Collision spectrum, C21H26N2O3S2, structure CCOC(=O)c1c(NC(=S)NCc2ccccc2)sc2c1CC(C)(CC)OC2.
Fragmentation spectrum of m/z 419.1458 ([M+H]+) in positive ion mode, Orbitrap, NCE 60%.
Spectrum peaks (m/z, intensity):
<peak_mz>91.0543 124.0216 152.0165 166.0687 170.0272 183.0266 193.9731 224.0742</peak_mz>
<i>49 7 100 2 3 3 4 32</i>
<assignment>"C7H7+" "C6H6NS+" "C7H6NOS+" "C9H12NS+" "C7H8NO2S+" "" "C8H4NOS2+" "C11H14NO2S+"</assignment>
